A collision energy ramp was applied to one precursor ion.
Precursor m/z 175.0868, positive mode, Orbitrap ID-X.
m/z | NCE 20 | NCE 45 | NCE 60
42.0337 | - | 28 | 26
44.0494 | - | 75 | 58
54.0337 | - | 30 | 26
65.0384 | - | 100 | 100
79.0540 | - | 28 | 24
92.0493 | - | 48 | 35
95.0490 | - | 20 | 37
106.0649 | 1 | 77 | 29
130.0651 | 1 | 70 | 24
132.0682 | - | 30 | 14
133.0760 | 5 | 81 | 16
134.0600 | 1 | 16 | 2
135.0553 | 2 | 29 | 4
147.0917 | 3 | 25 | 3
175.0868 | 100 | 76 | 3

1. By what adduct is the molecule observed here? [M+H]+
2. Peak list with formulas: 147.0917 C9H11N2+; 134.0600 C8H8NO+; 133.0760 C8H9N2+; 132.0682 C8H8N2+; 130.0651 C9H8N+; 106.0649 C7H8N+; 92.0493 C6H6N+; 79.0540 C6H7+
3. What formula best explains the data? C10H10N2O
4. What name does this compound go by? edaravone
5. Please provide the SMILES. CC1=NN(c2ccccc2)C(=O)C1
6. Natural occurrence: Homo sapiens
